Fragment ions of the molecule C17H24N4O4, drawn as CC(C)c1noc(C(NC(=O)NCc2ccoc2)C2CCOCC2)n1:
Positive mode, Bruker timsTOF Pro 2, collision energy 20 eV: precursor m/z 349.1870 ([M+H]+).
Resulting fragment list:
strong (>30%): 114.092 226.156
medium (5-30%): 81.034 97.065
weak (<5%): 252.135 349.188
